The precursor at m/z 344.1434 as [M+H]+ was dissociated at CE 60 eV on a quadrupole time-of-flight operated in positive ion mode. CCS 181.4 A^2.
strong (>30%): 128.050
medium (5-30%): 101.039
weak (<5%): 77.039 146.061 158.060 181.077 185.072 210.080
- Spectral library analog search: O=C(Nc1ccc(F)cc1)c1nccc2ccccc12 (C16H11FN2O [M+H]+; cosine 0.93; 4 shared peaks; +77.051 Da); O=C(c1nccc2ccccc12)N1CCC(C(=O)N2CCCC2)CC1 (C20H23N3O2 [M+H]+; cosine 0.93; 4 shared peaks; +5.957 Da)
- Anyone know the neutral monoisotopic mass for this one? 343.1354
- Suggest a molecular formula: C18H21N3O2S
- Assigned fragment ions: 128.050 C9H6N+
- Annotated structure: CC(C)(C)NC(=O)C1CSCN1C(=O)c1nccc2ccccc12
